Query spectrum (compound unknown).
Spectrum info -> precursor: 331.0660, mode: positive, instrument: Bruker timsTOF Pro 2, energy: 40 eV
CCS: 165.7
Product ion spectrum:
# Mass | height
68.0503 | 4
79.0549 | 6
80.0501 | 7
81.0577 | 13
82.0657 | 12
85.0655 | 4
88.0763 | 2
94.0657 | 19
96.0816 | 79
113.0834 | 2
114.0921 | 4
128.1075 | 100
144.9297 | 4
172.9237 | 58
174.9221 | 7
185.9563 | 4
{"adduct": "[M+H]+", "formula": "C13H19BrN2O3", "smiles": "COC1CC(CN(C)C(=O)c2coc(Br)c2)N(C)C1"}
